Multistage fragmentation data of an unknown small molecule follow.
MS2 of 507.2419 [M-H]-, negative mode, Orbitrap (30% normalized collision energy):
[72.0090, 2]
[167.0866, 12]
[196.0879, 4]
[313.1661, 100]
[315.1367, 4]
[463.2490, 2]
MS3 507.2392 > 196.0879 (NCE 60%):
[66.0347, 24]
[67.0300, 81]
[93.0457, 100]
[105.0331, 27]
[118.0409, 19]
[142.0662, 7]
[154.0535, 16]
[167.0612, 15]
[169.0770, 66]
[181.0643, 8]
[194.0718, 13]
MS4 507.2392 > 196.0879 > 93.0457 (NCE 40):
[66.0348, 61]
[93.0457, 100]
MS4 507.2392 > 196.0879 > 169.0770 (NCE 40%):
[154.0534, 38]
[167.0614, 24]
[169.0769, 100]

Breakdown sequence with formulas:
C31H31N4O3- -(C19H21NO3)-> C12H10N3- -(C7H5N)-> C5H5N2-
C31H31N4O3- -(C19H21NO3)-> C12H10N3- -(CHN)-> C11H9N2-
- What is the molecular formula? C31H32N4O3
- Tentative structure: Cc1cc(Cn2cnc3c2CC(C(=O)O)N(C(=O)C(c2ccccc2)c2ccccc2)C3)ccc1N(C)C
